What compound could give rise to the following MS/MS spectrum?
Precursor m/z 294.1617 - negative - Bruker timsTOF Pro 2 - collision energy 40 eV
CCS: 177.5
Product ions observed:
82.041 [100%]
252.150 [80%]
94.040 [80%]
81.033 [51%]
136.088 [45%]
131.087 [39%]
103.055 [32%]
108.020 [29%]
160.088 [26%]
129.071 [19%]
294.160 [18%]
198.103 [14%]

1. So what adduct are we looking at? [M-H]-
2. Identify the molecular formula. C18H21N3O
3. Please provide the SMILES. O=C(CC1CC1c1ccccc1)Nc1ccnn1CC1CC1
4. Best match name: N-[1-(cyclopropylmethyl)-1H-pyrazol-5-yl]-2-[(1S,2R)-2-phenylcyclopropyl]acetamide
